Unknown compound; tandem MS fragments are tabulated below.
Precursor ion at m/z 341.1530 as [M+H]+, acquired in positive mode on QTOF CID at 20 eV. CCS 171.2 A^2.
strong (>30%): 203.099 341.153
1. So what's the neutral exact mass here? 340.1448
2. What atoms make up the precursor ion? C17H18FN6O+
3. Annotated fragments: 203.099 C12H12FN2+
4. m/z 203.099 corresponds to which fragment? C12H12FN2+
5. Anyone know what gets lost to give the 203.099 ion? C5H6N4O
6. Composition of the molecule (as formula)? C17H17FN6O
7. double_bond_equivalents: 12
8. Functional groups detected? amide, aniline nitrogen, nitrile, benzene ring, piperidine, aryl fluoride
9. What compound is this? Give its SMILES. N#Cc1ccc(N2CCCC(NC(=O)c3nccnc3N)C2)c(F)c1
10. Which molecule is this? 3-amino-N-[1-(4-cyano-2-fluorophenyl)piperidin-3-yl]pyrazine-2-carboxamide
